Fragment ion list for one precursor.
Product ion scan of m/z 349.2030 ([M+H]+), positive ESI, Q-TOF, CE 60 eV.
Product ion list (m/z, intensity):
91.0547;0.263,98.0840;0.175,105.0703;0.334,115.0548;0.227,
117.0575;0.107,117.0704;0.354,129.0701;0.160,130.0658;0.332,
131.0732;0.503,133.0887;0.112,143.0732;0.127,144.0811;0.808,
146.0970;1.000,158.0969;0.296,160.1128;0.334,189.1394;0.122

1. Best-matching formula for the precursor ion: C21H25N4O+
2. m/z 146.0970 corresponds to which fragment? C10H12N+
3. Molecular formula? C21H24N4O
4. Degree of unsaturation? 12
5. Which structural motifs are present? tertiary amine, benzene ring, piperazine, pyrimidine
6. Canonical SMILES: CN1CCN(Cc2nc3ccccc3c(=O)n2C)C(c2ccccc2)C1
